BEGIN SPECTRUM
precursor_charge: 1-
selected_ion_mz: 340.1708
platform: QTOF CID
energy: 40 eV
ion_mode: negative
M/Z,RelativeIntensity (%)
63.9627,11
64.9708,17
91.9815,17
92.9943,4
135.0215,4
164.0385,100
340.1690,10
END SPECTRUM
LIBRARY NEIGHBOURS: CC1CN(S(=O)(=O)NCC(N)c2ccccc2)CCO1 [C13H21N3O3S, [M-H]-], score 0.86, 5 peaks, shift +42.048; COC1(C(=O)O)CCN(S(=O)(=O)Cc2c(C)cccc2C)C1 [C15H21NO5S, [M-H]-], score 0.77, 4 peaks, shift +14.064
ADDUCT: [M-H]-
FORMULA: C16H27N3O3S
SMILES: CC1CN(S(=O)(=O)NCC(N)c2ccc(C(C)C)cc2)CCO1
